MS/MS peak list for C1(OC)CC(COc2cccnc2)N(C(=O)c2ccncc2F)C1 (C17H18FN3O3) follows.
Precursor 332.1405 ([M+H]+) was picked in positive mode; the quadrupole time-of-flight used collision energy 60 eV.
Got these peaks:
69.014|2  76.019|9 [C5H2N+]  83.030|2  96.025|66 [C5H3FN+]  110.041|10  117.045|13 [C7H5N2+]  124.020|100 [C6H3FNO+]  137.052|23 [C7H6FN2+]  237.104|2 [C12H14FN2O2+]
